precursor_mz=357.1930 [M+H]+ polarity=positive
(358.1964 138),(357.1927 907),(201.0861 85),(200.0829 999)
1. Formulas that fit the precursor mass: C14H27F3N4OS (-0.1 ppm), C19H24N4O3 (+2.5 ppm), C15H29FO8 (+3.0 ppm), C14H24F4N4O2 (+6.1 ppm); 48 CHNOPSFCl formulas within 10 ppm
2. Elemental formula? C19H24N4O3
3. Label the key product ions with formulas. 200.0829 C11H10N3O+
4. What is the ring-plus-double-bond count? 10
5. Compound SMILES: O=C(O)CCC1CCCN(C(=O)CCc2nncn2-c2ccccc2)C1
6. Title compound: 3-{1-[3-(4-phenyl-4H-1,2,4-triazol-3-yl)propanoyl]piperidin-3-yl}propanoic acid
7. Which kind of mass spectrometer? Bruker timsTOF Pro 2
8. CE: 20 eV
9. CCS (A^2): 183.5
